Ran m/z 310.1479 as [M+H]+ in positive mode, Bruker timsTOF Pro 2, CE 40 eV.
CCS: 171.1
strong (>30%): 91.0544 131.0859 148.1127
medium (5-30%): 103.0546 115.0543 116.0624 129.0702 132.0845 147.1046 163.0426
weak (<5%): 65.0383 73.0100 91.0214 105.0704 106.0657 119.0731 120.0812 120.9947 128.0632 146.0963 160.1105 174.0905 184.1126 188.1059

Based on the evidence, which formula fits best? C16H23NO3S. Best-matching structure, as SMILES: CCCS(=O)(=O)C(C)C(=O)NCC1(c2ccccc2)CC1.
